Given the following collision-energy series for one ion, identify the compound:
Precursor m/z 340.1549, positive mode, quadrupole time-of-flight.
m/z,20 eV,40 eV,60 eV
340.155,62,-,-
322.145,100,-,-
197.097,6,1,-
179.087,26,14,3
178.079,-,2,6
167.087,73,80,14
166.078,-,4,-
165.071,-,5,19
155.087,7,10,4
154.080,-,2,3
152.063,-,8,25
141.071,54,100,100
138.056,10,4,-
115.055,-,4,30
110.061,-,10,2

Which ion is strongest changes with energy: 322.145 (C20H20NO3+) at the low end, 141.071 (C11H9+) at the high end.
Question: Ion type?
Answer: [M+H]+
Question: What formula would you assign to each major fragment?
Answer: 322.145 C20H20NO3+; 179.087 C14H11+; 167.087 C13H11+; 165.071 C13H9+; 155.087 C12H11+; 152.063 C12H8+; 141.071 C11H9+; 138.056 C7H8NO2+
Question: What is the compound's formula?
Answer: C20H21NO4
Question: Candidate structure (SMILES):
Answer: O=C(O)C1CC(C(=O)N2CC(OCc3cccc4ccccc34)C2)C1
